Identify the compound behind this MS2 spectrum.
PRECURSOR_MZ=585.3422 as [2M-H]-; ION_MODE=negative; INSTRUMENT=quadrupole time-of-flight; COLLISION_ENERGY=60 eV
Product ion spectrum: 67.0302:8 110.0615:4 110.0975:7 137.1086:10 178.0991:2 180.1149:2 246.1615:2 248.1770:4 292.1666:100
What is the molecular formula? C15H23N3O3. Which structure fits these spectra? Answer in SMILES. CCC(CC)n1nccc1C(=O)NC1(C(=O)O)CCCC1.
